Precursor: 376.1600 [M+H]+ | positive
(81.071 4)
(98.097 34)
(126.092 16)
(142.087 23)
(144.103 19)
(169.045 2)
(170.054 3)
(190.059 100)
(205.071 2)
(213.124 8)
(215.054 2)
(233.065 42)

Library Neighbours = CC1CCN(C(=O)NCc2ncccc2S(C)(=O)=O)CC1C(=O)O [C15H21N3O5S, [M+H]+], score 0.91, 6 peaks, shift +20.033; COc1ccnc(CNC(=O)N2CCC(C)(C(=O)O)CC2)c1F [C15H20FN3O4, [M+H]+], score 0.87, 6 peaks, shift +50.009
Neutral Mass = 375.1518
Candidate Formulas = C19H28Cl2FNO (-1.3 ppm), C13H25F3N3O4P (-2.0 ppm), C15H20F3N5O3 (+2.4 ppm), C13H31ClN3O3PS (+4.0 ppm), C13H28F2N3O3PS (-7.9 ppm); 83 CHNOPSFCl formulas within 10 ppm
Formula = C15H20F3N5O3
Smiles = CC1CC(C(=O)O)CN(C(=O)NCCNc2nccc(C(F)(F)F)n2)C1
Instrument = Bruker timsTOF Pro 2
Collision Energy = 40 eV
Ccs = 183.8
